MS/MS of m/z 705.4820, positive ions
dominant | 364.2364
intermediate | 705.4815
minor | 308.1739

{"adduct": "[2M+Na]+", "neutral_mass": "341.2467", "formula": "C21H31N3O", "fragments": "364.2364 C21H31N3NaO+; 308.1739 C17H23N3NaO+", "smiles": "CCc1cccc(CC)c1NC(=O)c1cc(C(C)C)n(C(C)(C)C)n1", "instrument": "Bruker timsTOF Pro 2", "collision_energy": "stepped 20/40/60 eV", "ccs": "281.7"}
